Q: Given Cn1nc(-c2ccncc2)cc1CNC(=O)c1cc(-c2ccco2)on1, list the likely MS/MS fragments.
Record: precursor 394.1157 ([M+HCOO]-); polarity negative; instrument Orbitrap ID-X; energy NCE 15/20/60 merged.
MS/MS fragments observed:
strong (>30%): 134.024
medium (5-30%): 65.998 348.110
weak (<5%): 44.998 67.019 90.035
